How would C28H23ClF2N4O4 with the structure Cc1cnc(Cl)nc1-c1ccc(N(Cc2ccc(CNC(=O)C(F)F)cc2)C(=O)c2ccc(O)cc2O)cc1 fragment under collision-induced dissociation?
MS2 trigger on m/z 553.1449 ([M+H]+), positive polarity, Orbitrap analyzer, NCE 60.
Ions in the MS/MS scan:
103.054: 100 [C8H7+] / 198.073: 57 [C10H10F2NO+] / 322.111: 39 / 137.024: 25 [C7H5O3+] / 93.070: 20 [C7H9+] / 121.065: 18 / 104.062: 16 / 230.049: 16 / 147.068: 15 / 219.056: 13 [C11H8FN2O2+] / 120.081: 12 [C8H10N+] / 119.073: 11 / 91.054: 11 [C7H7+] / 95.049: 7 [C6H7O+] / 195.105: 7 / 194.097: 6
